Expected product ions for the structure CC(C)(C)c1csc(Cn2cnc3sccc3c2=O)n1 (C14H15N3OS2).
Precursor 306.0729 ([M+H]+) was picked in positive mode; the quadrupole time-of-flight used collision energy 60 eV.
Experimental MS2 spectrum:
Minor at m/z 138.038 [C7H8NS+], 127.058, 121.089, 108.081, 106.066, 94.065, 85.011.
Moderate at m/z 154.069 [C8H12NS+], 139.045 [C7H9NS+], 97.011, 93.070, 91.055, 79.055, 77.039.
Major at m/z 113.042, 99.027.
